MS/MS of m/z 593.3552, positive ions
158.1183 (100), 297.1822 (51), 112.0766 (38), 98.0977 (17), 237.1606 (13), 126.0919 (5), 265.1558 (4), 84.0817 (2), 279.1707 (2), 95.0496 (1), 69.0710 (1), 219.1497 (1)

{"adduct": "[2M+H]+", "formula": "C15H24N2O4", "groups": "ester, amide, lactam, methoxy, piperidine", "smiles": "COC(=O)C1(C)CCCN(C(=O)C2CCCCC(=O)N2)C1", "instrument": "Bruker timsTOF Pro 2", "collision_energy": "60 eV", "ccs": "249.6"}
